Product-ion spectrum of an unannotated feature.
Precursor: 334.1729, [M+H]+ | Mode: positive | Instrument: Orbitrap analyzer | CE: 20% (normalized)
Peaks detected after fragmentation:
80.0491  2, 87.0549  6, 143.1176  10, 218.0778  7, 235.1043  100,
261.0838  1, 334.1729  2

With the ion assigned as [M+H]+, the free molecule has mass 334.1729 - 1.0073 = 333.1656.
Accurate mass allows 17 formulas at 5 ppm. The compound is C18H21F2N3O (+1.1 ppm, 9 rings plus double bonds).
Fragment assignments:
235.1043 C13H13F2N2+, loss of C5H9NO
218.0778 C13H10F2N+, loss of C5H12N2O
143.1176 C7H15N2O+, loss of C11H7F2N
87.0549 C3H7N2O+, loss of C15H15F2N
Structure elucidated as C1Cn2cccc2C(c2ccc(F)c(F)c2)N1C(=O)NC(C)(C)C; its formula is C18H21F2N3O.
